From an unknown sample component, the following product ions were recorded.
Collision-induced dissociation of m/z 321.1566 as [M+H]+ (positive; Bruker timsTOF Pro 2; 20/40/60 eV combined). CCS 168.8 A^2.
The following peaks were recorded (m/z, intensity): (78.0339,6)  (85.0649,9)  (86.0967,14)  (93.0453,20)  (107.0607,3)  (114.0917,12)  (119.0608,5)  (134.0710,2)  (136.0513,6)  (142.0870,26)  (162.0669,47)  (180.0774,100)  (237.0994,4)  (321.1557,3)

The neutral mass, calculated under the [M+H]+ assumption, is 321.1566 - 1.0073 = 320.1493 Da.
10 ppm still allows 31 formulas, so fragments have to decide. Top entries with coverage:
C12H21FN4O5 -0.9 ppm, 97%
C13H25N2O5P -2.5 ppm, 98%
C15H20N4O4 +2.7 ppm, 100%
C13H17FN8O -5.0 ppm, 90%
C10H18F2N8O2 -8.6 ppm, 98%
Fragment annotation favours C15H20N4O4, with a +2.7 ppm error and RDBE of 8.
Diagnostic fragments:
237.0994 C10H13N4O3+, loss of C5H8O
180.0774 C8H10N3O2+, loss of C7H11NO2
162.0669 C8H8N3O+, loss of C7H13NO3
142.0870 C7H12NO2+, loss of C8H9N3O2
136.0513 C6H6N3O+, loss of C9H15NO3
114.0917 C6H12NO+, loss of C9H9N3O3
86.0967 C5H12N+, loss of C10H9N3O4
85.0649 C5H9O+, loss of C10H12N4O3
78.0339 C5H4N+, loss of C10H17N3O4
Identified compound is 2-{3-oxo-2H,3H-[1,2,4]triazolo[4,3-a]pyridin-2-yl}ethyl 2-(2-methylbutanamido)acetate; C15H20N4O4; CCC(C)C(=O)NCC(=O)OCCn1nc2ccccn2c1=O
